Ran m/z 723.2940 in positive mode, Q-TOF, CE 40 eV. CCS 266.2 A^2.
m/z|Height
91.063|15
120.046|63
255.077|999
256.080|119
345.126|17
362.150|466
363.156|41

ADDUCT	[2M+H]+
FORMULA	C21H19N3O3
FRAGMENTS	362.150 C21H20N3O3+, 255.077 C14H11N2O3+, 120.046 C7H6NO+
SMILES	[nH]1cc(C(=O)Nc2ccc(C(=O)NCc3ccccc3)cc2)c(C)cc1=O
NAME	N-[4-(benzylcarbamoyl)phenyl]-4-methyl-6-oxo-1,6-dihydropyridine-3-carboxamide
